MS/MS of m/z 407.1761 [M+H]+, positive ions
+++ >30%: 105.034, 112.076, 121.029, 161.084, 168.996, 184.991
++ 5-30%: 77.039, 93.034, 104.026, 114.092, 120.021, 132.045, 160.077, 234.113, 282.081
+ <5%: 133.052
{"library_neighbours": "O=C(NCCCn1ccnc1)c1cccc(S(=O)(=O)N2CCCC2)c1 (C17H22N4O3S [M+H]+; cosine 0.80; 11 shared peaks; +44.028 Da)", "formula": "C19H26N4O4S", "precursor_ion": "C19H27N4O4S+", "fragments": "282.081 C13H16NO4S+; 168.996 C7H5O3S+; 160.077 C10H10NO+; 112.076 C6H10NO+; 105.034 C7H5O+", "groups": "amide; sulfonamide; benzene ring; morpholine; imidazole", "name": "3-[(2,6-dimethylmorpholin-4-yl)sulfonyl]-N-[3-(1H-imidazol-1-yl)propyl]benzamide", "smiles": "CC1CN(S(=O)(=O)c2cccc(C(=O)NCCCn3ccnc3)c2)CC(C)O1", "instrument": "Bruker timsTOF Pro 2", "collision_energy": "60 eV", "ccs": "193.6"}
